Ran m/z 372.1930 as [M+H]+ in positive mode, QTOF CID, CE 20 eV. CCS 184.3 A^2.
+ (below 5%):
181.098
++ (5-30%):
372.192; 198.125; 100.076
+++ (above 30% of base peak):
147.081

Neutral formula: C20H25N3O4. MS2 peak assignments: 198.125 C9H16N3O2+, 147.081 C10H11O+, 100.076 C5H10NO+. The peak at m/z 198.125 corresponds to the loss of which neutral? C11H10O2. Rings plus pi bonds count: 10. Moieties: amide; methoxy; benzene ring. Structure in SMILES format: CCc1noc(C2(NC(=O)C3CCc4cccc(OC)c43)CCOCC2)n1.
